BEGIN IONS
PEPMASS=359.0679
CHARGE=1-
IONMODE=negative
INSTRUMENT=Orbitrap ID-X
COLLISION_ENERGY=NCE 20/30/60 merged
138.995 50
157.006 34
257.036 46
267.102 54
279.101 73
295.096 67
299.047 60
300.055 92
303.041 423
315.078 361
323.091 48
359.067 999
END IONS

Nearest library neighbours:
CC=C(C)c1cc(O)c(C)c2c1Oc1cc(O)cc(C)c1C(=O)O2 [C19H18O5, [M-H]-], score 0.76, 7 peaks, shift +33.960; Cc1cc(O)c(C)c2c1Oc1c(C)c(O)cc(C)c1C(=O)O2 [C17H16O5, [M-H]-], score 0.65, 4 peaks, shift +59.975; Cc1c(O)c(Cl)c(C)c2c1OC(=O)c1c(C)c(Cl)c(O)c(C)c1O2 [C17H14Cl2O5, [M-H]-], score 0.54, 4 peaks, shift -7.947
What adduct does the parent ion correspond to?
[M-H]-
Possible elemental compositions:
C14H17ClF4O4 (+0.1 ppm), C11H14F2N8S2 (+0.2 ppm), C19H17ClO5 (-3.5 ppm), C10H19ClFN4O5P (-3.8 ppm), C15H18ClF5S (+3.8 ppm); 73 CHNOPSFCl formulas within 5 ppm
What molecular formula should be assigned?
C19H17ClO5
Peak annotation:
315.078 C18H16ClO3-, 303.041 C16H12ClO4-, 300.055 C17H13ClO3-
Pathway, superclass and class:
Polyketides > Aromatic polyketides > Depsidones
Deduced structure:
CC=C(C)c1cc(O)c(C)c2c1Oc1cc(O)c(Cl)c(C)c1C(=O)O2
Which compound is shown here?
2-Chlorounguinol
